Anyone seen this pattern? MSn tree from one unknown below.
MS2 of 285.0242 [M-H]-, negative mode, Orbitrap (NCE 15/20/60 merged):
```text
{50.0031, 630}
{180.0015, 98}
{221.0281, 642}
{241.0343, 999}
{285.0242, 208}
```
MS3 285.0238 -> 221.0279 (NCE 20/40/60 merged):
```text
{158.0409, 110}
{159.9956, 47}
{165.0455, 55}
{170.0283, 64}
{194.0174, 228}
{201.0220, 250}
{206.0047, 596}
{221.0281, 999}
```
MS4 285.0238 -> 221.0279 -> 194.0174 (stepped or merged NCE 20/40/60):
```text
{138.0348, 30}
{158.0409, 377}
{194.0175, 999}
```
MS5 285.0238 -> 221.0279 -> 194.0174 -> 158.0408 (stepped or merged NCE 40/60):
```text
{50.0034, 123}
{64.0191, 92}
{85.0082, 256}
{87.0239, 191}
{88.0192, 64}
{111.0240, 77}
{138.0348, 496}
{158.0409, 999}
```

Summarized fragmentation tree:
C12H8ClF2N2O2- -(CHFO2)-> C11H7ClFN2- -(CHN)-> C10H6ClFN- -(ClH)-> C10H5FN-
Question: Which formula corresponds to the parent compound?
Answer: C12H9ClF2N2O2
Question: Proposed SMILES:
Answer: c1(-n2nc(C)c(C(=O)O)c2C(F)F)cccc(Cl)c1
Question: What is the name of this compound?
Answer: 1-(3-chlorophenyl)-5-(difluoromethyl)-3-methyl-1H-pyrazole-4-carboxylic acid
